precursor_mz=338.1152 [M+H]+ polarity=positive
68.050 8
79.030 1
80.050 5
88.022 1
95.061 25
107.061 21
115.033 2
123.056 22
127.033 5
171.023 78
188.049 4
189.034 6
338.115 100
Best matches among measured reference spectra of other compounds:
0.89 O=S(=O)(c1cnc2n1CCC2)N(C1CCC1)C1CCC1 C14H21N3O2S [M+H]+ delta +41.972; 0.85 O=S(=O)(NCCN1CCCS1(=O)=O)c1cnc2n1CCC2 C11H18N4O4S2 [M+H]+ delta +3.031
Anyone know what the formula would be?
C13H18F3N3O2S
What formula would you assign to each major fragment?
188.049 C6H10N3O2S+, 171.023 C6H7N2O2S+, 127.033 C5H7N2S+, 107.061 C6H7N2+
Tentative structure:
O=S(=O)(NC1(C(F)(F)F)CCCCC1)c1cnc2n1CCC2
Which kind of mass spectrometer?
Bruker timsTOF Pro 2
Which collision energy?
20/40/60 eV combined
Collision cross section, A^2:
171.7
